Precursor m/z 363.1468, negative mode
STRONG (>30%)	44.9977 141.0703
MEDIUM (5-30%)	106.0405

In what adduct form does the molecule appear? [M+HCOO]-
Candidate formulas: C8H23FN6O4S (+0.1 ppm), C11H20ClFN8 (+0.8 ppm), C19H18N4O (+1.7 ppm), C11H19F5N4O (+2.2 ppm), C13H25F3O3S (+3.0 ppm); 22 CHNOPSFCl formulas within 5 ppm
From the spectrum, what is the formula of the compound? C19H18N4O
Product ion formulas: 141.0703 C11H9-, 106.0405 C5H4N3-
Canonical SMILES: O=C(Cc1cccc2ccccc12)NCCn1ccn2nccc12
MS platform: Orbitrap ID-X
Which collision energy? NCE 60
